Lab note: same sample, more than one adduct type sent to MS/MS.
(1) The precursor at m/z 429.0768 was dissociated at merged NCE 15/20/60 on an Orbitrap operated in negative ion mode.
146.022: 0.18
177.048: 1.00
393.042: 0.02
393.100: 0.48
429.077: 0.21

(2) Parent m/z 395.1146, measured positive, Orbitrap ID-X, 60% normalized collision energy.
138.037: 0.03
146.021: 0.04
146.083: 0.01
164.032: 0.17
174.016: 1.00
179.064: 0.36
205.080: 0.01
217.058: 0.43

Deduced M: 394.1074 from 429.0768 as [M+Cl]-; 394.1073 from 395.1146 as [M+H]+.
Question: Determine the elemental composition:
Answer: C18H17F3N4OS
Question: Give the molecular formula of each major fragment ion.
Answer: from the [M+H]+ precursor, 217.058 C9H8F3N2O+; 179.064 C9H11N2S+; 174.016 C7H3F3NO+; 146.021 C6H3F3N+
Question: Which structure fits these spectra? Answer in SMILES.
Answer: Cc1nn(CCNC(=O)c2ccc(C(F)(F)F)nc2)c(C)c1-c1ccsc1
